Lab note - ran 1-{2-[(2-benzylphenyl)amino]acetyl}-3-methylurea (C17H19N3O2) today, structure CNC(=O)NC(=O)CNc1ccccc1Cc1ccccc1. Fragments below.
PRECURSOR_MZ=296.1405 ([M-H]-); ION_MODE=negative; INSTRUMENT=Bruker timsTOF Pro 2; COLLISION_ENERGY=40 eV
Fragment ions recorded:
**over 30%** 182.096 [C13H12N-], 192.081
**5 to 30%** 116.051 [C8H6N-], 194.098 [C14H12N-], 222.090 [C15H12NO-], 239.117 [C15H15N2O-]
**up to 5%** 196.109, 196.113 [C14H14N-], 221.112
Collision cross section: 186.2
